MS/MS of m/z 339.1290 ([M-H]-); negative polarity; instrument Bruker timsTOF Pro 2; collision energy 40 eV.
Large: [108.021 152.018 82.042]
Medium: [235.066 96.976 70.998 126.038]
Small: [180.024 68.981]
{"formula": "C18H20N4OS", "smiles": "c1(NC(=O)Cc2csc(CC)n2)ccnn1CCc1ccccc1"}
